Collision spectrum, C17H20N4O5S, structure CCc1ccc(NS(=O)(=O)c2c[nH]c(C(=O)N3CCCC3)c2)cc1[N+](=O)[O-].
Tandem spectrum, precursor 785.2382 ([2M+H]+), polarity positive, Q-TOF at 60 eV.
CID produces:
<pre>
72.081;100
98.060;13
165.102;21
179.081;6
227.049;31
322.049;9
</pre>
